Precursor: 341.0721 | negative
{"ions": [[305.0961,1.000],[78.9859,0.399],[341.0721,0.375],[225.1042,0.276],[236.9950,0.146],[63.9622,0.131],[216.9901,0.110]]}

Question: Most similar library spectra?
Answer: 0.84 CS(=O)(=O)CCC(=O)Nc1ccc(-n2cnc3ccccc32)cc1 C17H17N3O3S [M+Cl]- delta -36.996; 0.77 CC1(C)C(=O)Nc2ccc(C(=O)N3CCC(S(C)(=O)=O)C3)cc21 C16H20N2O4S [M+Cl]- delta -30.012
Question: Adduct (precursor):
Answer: [M+Cl]-
Question: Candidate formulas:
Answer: C16H19O4P (+2.0 ppm), C7H17ClF2N6O3 (+2.7 ppm), C15H18N2O3S (-3.6 ppm); 26 CHNOPSFCl formulas within 5 ppm
Question: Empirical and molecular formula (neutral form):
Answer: C15H18N2O3S
Question: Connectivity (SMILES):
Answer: CS(=O)(=O)C1CCCN(C(=O)c2ccc3cc[nH]c3c2)C1
Question: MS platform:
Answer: Orbitrap ID-X
Question: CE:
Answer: NCE 15/20/60 merged
